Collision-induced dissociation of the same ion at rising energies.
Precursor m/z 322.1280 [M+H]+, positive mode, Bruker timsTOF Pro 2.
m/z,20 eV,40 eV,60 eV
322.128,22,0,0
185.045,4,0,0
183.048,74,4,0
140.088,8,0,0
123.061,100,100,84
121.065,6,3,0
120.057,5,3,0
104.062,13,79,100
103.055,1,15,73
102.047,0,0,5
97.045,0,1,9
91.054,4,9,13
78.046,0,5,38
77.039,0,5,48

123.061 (C8H8F+) is most intense at low collision energy but is overtaken by 104.062 (C8H8+) at high collision energy.
- Molecular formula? C17H20FNO2S
- Give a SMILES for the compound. Cc1ccc(CNC(CS(C)(=O)=O)c2ccccc2)cc1F
- Compound: [(3-fluoro-4-methylphenyl)methyl](2-methanesulfonyl-1-phenylethyl)amine
